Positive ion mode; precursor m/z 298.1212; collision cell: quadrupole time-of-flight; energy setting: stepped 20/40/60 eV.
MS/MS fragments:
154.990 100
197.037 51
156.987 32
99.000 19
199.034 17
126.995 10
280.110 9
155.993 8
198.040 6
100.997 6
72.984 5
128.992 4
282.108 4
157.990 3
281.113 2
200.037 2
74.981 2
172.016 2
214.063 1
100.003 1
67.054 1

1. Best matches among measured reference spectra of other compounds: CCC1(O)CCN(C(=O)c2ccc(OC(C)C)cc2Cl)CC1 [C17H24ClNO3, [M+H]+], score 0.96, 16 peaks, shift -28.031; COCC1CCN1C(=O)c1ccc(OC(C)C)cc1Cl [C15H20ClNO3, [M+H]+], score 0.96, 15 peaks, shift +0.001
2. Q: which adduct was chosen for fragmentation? [M+H]+
3. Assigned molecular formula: C15H20ClNO3
4. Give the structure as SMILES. CC(C)Oc1ccc(C(=O)NC2CC(C)(O)C2)c(Cl)c1
